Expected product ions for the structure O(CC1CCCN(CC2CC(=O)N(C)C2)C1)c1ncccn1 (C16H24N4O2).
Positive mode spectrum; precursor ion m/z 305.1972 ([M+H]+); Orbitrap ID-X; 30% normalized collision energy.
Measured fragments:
mz_array = [58.065,112.112,205.145,209.165,249.135,305.198]
intensity_array = [34,43,49,100,68,3]
ann = ["C3H8N+","C7H14N+","C11H17N4+","C12H21N2O+","C12H17N4O2+","C16H25N4O2+"]
